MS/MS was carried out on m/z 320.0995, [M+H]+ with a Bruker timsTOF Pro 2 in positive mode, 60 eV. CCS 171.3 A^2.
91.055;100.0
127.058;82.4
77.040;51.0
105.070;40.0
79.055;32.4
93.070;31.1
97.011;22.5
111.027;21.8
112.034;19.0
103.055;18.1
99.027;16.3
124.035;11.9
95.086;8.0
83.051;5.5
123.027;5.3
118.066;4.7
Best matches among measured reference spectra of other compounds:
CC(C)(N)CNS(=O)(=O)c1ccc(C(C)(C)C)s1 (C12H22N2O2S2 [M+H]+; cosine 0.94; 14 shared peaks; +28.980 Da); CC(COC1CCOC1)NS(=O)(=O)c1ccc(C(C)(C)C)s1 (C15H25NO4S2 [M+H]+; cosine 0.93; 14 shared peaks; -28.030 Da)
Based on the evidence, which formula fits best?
C13H21NO4S2
Which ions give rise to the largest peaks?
127.058 C7H11S+; 124.035 C7H8S+; 123.027 C7H7S+; 83.051 C5H7O+
Proposed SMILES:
CC(C)(C)c1ccc(S(=O)(=O)NCC2(CO)COC2)s1
Annotated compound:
5-tert-butyl-N-{[3-(hydroxymethyl)oxetan-3-yl]methyl}thiophene-2-sulfonamide
